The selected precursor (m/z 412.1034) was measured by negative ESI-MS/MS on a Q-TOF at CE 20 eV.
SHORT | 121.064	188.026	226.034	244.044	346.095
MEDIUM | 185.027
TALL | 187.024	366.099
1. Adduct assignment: [M+HCOO]-
2. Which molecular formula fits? C18H19F2NO3S
3. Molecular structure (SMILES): Cc1ccc(CS(=O)(=O)N2CC(O)CC2c2cccc(F)c2)c(F)c1
4. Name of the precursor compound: 1-[(2-fluoro-4-methylphenyl)methanesulfonyl]-5-(3-fluorophenyl)pyrrolidin-3-ol
